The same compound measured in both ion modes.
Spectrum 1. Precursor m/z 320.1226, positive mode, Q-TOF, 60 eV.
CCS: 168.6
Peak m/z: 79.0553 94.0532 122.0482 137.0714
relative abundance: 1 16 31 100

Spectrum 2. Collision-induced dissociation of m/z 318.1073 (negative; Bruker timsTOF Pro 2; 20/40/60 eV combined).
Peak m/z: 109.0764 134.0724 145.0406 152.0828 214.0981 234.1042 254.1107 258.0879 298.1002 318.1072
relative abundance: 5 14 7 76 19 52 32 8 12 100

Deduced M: 319.1153 from 320.1226 as [M+H]+; 319.1146 from 318.1073 as [M-H]-.
Formula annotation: C13H16F3N3O3. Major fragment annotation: from the [M+H]+ precursor, 137.0714 C7H9N2O+. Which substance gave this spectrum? (3S,4S)-1-[5-(propan-2-yl)-1H-pyrazole-3-carbonyl]-4-(trifluoromethyl)pyrrolidine-3-carboxylic acid. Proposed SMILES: CC(C)c1cc(C(=O)N2CC(C(=O)O)C(C(F)(F)F)C2)n[nH]1.
